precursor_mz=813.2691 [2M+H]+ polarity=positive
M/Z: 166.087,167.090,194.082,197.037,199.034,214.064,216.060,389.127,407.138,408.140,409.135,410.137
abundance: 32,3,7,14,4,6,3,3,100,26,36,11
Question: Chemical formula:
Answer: C20H23ClN2O5
Question: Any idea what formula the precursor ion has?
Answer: C40H47Cl2N4O10+
Question: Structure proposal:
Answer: Clc1cc(CCNC(=O)CN2C(=O)C3CCCCC3C2=O)cc2c1OCCO2
Question: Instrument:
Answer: Bruker timsTOF Pro 2
Question: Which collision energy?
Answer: stepped 20/40/60 eV
Question: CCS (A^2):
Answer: 264.5
